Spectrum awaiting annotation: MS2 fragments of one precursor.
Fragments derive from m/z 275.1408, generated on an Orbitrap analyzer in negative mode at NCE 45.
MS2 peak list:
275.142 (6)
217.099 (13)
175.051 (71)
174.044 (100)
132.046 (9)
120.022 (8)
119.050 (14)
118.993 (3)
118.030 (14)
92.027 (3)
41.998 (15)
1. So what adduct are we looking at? [M-H]-
2. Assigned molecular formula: C15H20N2O3
3. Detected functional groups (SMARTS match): amide; alcohol; benzene ring
4. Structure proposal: CC(C)(O)C(C)(C)NC(=O)Cc1noc2ccccc12
